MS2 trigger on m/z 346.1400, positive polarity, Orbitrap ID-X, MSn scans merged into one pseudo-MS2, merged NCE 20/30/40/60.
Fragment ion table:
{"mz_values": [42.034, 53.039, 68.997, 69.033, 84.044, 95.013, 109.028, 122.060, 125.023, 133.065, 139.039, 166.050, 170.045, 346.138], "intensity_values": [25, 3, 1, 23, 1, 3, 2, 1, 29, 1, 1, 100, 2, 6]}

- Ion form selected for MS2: [M+H]+
- What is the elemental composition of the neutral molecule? C17H19N3O5
- SMILES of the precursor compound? c1(C(=O)N2CCN(C(=O)c3ccco3)CC2)cn(C)c(=O)cc1OC
